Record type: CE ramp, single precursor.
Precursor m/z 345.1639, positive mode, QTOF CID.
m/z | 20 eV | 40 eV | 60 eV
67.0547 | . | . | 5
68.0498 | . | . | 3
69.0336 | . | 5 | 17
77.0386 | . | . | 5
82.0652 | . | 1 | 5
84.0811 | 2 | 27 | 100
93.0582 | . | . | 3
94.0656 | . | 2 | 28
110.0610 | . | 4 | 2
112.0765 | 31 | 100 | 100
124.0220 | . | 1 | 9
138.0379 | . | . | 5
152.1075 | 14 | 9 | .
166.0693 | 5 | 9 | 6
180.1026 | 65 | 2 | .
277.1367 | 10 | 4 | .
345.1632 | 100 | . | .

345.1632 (C19H25N2O2S+) is most intense at low collision energy but is overtaken by 112.0765 (C6H10NO+) at high collision energy.
Adduct	[M+H]+
Fragments	180.1026 C10H14NO2+; 152.1075 C9H14NO+; 112.0765 C6H10NO+; 94.0656 C6H8N+; 84.0811 C5H10N+; 69.0336 C4H5O+
Formula	C19H24N2O2S
Smiles	O=C(C1CC1)N1CCC(C(=O)N2CCCSc3ccccc32)CC1
